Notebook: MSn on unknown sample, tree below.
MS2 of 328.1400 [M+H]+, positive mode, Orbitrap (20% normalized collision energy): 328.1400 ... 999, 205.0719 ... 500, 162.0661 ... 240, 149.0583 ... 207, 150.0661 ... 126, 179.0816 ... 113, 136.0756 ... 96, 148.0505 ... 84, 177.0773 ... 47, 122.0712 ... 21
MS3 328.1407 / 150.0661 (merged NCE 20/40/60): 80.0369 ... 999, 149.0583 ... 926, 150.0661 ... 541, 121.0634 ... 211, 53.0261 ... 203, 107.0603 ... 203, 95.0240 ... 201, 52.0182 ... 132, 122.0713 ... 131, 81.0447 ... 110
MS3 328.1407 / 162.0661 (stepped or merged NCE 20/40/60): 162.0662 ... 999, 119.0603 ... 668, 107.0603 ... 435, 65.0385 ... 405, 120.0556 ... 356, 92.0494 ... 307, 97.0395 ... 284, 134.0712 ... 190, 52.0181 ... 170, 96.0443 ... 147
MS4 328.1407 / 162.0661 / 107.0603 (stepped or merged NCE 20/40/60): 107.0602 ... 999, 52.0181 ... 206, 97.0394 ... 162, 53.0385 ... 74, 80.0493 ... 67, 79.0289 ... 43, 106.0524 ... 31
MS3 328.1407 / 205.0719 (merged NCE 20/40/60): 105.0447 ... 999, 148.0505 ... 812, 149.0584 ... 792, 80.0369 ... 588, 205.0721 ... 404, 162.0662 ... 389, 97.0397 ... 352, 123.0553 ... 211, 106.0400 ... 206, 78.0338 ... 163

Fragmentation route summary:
C16H18N5O3+, minus C9H10N2O2 gives C7H8N3O+
C16H18N5O3+, minus C8H10N2O2 gives C8H8N3O+, minus C2HNO gives C6H7N2+
C16H18N5O3+, minus C7H9NO gives C9H9N4O2+
Best-fit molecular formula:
C16H17N5O3
Any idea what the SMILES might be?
CC1(c2cnccn2)NC(=O)N(Cc2noc3c2CCCC3)C1=O
